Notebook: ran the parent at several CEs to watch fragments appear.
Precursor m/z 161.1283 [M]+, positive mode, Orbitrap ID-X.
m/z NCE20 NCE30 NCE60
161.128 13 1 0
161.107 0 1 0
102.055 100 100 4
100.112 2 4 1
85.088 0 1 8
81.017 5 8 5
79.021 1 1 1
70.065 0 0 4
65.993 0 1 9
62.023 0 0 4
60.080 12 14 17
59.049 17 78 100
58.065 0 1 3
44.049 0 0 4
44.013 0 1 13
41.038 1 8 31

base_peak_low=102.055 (C4H8NO2+); base_peak_high=59.049 (C3H7O+)
Identify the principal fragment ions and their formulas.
102.055 C4H8NO2+, 60.080 C3H10N+, 59.049 C3H7O+, 44.013 CH2NO+, 41.038 C3H5+
Which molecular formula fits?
C7H17N2O2+
Structure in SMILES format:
[N+](C)(C)(C)CC(C)OC(N)=O
Compound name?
bethanechol
